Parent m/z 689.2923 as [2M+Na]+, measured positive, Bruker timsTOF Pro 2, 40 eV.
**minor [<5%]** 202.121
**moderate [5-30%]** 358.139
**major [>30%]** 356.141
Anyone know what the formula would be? C17H23N3O2S
Annotate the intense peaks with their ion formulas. 202.121 C11H17NNaO+
Candidate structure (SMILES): COc1ccc(CCC(C)NC(=O)NCc2nc(C)cs2)cc1
